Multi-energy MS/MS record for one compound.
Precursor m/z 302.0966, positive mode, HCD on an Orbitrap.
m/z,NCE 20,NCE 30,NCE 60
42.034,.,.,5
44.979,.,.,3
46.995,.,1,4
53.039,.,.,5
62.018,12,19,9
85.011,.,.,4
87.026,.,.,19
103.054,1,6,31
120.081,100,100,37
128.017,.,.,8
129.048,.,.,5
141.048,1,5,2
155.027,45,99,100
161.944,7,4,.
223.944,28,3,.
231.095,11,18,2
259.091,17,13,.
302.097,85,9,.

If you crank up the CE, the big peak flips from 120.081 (C8H10N+) to 155.027 (C6H7N2OS+).
1. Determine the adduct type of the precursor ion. [M+H]+
2. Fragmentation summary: 259.091 C14H15N2OS+, 231.095 C13H15N2S+, 155.027 C6H7N2OS+, 120.081 C8H10N+, 103.054 C8H7+
3. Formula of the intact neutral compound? C15H15N3O2S
4. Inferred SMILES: Cc1nc(N2C(=O)NC(C)(c3ccccc3)C2=O)sc1C
